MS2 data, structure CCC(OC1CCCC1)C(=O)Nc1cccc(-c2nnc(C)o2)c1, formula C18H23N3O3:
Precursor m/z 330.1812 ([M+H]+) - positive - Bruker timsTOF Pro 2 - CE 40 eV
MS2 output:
tall:
159.0559,174.0670,176.0827,202.0617,216.1144
medium:
118.0290,118.0654,120.0452,160.0763,173.1080,188.0720,206.0818,215.0695,216.0777,244.1089,262.1190
CCS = 189.8
